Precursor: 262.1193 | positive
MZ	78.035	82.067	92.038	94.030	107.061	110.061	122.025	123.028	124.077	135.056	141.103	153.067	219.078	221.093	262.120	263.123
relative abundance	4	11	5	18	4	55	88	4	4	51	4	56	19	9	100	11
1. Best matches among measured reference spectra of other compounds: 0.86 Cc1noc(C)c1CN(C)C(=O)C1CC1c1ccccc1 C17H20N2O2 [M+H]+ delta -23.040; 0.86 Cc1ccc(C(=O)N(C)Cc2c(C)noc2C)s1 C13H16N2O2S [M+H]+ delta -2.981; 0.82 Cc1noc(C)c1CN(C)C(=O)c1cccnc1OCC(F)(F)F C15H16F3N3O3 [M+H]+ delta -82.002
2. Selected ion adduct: [M+H]+
3. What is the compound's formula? C13H15N3O3
4. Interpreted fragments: 153.067 C7H9N2O2+; 141.103 C7H13N2O+; 135.056 C7H7N2O+; 122.025 C6H4NO2+; 110.061 C6H8NO+; 94.030 C5H4NO+; 92.038 C5H4N2+; 82.067 C5H8N+
5. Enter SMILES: Cc1noc(C)c1CN(C)C(=O)c1ccc(O)nc1
6. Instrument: Bruker timsTOF Pro 2
7. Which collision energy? stepped 20/40/60 eV
8. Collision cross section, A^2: 162.4
